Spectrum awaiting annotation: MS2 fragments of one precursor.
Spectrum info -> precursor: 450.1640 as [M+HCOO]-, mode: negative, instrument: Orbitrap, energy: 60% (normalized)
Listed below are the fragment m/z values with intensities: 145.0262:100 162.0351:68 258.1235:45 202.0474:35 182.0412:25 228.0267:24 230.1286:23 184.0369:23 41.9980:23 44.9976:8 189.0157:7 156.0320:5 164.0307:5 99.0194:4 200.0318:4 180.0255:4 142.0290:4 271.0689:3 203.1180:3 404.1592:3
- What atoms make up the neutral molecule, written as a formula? C21H22F3N3O2
- Connectivity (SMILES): O=C(CNC(=O)c1cccc(C(F)(F)F)c1)NC1CCN(Cc2ccccc2)C1
